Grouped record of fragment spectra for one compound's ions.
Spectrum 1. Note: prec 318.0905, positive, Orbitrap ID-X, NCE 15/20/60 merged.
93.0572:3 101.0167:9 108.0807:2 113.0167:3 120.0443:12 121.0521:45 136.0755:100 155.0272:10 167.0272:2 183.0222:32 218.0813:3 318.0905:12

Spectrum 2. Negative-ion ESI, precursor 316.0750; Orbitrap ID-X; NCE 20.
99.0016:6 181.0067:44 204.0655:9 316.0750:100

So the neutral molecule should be 317.0832 from 318.0905 as [M+H]+; 317.0823 from 316.0750 as [M-H]-.
- Elemental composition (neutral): C15H15N3O3S
- Fragment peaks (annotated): from the [M-H]- precursor, 204.0655 C11H10NO3-; 181.0067 C7H5N2O2S-; 99.0016 C3H3N2S-
- Annotated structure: COc1ccccc1N1CC(C(=O)Nc2nccs2)CC1=O
